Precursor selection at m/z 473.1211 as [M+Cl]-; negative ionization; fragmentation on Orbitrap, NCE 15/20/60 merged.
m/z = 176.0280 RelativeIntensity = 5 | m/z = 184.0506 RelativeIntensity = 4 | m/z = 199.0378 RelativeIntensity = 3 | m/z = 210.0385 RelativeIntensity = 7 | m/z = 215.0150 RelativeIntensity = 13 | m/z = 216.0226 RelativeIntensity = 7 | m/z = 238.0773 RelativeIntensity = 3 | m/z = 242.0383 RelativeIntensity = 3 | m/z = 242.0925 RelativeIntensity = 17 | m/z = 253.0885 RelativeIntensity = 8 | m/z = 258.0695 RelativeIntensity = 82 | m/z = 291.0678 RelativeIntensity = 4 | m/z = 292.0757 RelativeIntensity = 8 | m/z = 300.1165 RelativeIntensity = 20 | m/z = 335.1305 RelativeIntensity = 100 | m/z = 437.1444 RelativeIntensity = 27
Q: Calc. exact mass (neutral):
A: 438.1526
Q: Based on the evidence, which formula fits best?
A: C23H23FN4O2S
Q: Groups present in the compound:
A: amide, lactam, thioether, benzene ring, aryl fluoride
Q: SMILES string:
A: CCC(SC1=Nc2ccccc2C2=NC(C(C)C)C(=O)N12)C(=O)Nc1ccc(F)cc1
